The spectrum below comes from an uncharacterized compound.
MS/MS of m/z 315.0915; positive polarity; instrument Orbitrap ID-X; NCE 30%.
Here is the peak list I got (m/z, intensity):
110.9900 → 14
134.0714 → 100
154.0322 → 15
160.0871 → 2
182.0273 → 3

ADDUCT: [M+H]+
FORMULA: C15H14N4O2S
NAME: N-(1H-1,3-BENZODIAZOL-2-YL)-2-[(THIOPHEN-3-YL)FORMAMIDO]PROPANAMIDE
SMILES: CC(NC(=O)c1ccsc1)C(=O)Nc1nc2ccccc2[nH]1
